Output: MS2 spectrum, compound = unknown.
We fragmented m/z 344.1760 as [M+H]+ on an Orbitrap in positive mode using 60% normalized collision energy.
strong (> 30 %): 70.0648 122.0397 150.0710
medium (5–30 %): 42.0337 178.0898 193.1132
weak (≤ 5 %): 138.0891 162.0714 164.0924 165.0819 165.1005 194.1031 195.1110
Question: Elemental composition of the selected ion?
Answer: C19H23FN3O2+
Question: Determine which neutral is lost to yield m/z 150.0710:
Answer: C10H14N2O2
Question: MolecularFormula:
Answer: C19H22FN3O2
Question: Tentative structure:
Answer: Cc1ccc(O)c(NC(=O)CN2CCN(c3ccc(F)cc3)CC2)c1
